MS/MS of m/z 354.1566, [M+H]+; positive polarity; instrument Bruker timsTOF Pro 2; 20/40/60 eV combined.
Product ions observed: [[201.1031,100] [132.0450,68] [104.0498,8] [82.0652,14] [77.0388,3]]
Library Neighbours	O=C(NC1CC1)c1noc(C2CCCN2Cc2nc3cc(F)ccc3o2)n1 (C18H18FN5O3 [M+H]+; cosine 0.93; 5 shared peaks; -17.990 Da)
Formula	C18H19N5O3
Precursor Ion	C18H20N5O3+
Fragments	201.1031 C12H13N2O+; 132.0450 C8H6NO+; 82.0652 C5H8N+
Smiles	O=C(NC1CC1)c1noc(C2CCCN2Cc2nc3ccccc3o2)n1
